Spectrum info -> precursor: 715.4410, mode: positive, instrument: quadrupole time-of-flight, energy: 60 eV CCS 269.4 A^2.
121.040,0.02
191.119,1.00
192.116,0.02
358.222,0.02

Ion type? [2M+H]+
Formula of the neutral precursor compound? C19H27N5O2
Annotate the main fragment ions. 191.119 C11H15N2O+
What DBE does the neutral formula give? 9
Report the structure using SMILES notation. CCCN(CC)c1ccc(C(=O)N2CC(OC)CC2c2ncc[nH]2)cn1
